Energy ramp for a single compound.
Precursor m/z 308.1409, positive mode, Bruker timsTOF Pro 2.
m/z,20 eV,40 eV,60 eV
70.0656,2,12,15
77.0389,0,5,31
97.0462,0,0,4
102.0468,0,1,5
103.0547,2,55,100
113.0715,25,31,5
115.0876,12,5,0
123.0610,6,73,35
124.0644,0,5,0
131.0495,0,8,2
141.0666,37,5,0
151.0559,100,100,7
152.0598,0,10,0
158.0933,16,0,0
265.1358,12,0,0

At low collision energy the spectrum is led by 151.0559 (C9H8FO+); at high energy, 103.0547 (C8H7+) takes over.
1. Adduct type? [M+H]+
2. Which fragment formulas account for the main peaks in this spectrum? 265.1358 C14H18FN2O2+; 158.0933 C6H12N3O2+; 151.0559 C9H8FO+; 123.0610 C8H8F+; 115.0876 C5H11N2O+; 113.0715 C5H9N2O+; 103.0547 C8H7+; 77.0389 C6H5+
3. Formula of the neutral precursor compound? C15H18FN3O3
4. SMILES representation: NC(=O)N1CCCC1C(=O)NC1CCOc2c(F)cccc21
